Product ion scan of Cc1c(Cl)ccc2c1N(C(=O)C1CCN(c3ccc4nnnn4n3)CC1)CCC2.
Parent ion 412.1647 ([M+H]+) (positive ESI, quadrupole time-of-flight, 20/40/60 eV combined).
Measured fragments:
**S, over 30%** 412.1652 120.0813 147.0934 356.1531
**M, 5 to 30%** 329.1424 180.0218 82.0660 132.0689 119.0608 276.1160 148.0890 80.0504 175.0902 145.0822
**W, up to 5%** 182.0737 208.0527
Collision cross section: 201.5
